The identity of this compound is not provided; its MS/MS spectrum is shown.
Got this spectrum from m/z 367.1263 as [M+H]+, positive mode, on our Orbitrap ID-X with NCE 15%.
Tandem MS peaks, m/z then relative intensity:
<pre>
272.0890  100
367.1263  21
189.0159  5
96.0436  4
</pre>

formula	C18H17F3N2O3
smiles	O(c1ccc(C(=O)N2CCCC(Oc3ccncc3)C2)cc1)C(F)(F)F
